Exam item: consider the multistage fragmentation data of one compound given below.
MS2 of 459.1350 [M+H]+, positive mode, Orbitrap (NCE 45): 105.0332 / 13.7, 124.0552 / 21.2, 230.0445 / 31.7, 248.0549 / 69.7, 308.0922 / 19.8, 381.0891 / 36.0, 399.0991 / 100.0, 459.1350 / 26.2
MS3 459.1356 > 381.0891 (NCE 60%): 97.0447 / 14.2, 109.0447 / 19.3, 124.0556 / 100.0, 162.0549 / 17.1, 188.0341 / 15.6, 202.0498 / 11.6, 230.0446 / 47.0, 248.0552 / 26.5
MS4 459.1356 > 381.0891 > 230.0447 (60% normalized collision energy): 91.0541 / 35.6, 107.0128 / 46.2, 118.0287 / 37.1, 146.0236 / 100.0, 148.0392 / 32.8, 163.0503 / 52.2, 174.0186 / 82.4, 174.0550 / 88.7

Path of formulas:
C26H20FN2O5+ -(C6H6)-> C20H14FN2O5+ -(C8H6FNO)-> C12H8NO4+
Question: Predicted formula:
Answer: C26H19FN2O5
Question: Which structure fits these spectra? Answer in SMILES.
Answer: O=C(Cn1cc(C(=O)c2ccccc2)c(=O)c2cc3c(cc21)OCCO3)Nc1ccc(F)cc1
